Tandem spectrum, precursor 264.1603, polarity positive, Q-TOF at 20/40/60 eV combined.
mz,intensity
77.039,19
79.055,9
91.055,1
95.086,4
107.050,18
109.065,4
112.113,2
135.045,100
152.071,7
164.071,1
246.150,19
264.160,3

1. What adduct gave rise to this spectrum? [M+H]+
2. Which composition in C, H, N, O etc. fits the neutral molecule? C15H21NO3
3. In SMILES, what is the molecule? c1cc(C)c(O)cc1C(=O)NCC(O)C1CCCC1
4. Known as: N-(2-cyclopentyl-2-hydroxyethyl)-3-hydroxy-4-methylbenzamide
